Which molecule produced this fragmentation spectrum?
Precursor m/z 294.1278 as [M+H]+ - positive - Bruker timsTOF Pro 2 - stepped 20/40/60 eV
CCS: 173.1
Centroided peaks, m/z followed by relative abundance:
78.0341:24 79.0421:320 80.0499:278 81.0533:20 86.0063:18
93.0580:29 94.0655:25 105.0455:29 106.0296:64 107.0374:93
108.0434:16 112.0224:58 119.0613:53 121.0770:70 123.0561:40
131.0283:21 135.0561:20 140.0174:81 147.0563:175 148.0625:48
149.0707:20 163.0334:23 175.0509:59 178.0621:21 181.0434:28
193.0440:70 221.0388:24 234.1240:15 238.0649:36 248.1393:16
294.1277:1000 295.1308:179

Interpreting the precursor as [M+H]+ gives M = 294.1278 - 1.0073, i.e. 293.1205 Da.
Only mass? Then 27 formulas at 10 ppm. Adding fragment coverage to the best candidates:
C11H20FN3O3S -1.4 ppm, 54%
C9H14F3N7O -2.3 ppm, 55%
C14H19N3O2S +2.5 ppm, 85%
C11H18ClF2N5 -4.6 ppm, 59%
C9H20ClN7S +5.4 ppm, 79%
Checked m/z 131.0283 again - fits C4H7N2OS+ under C14H19N3O2S, nothing fits under C9H20ClN7S.
Result: C14H19N3O2S explains the most MS/MS signal at +2.5 ppm, RDBE 7.
Main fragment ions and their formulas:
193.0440 C9H9N2OS+, loss of C5H11NO
147.0563 C8H7N2O+, loss of C6H13NOS
107.0374 C6H5NO+, loss of C8H15N2OS
80.0499 C5H6N+, loss of C9H14N2O2S
79.0421 C5H5N+, loss of C9H15N2O2S
Which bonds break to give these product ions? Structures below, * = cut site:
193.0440 *C1CSCN1C(=O)c1ccncc1
107.0374 *C(=O)c1ccncc1
80.0499 *c1ccncc1
79.0421 *c1ccncc1
Structure: CC(C)(C)NC(=O)C1CSCN1C(=O)c1ccncc1 (C14H19N3O2S).
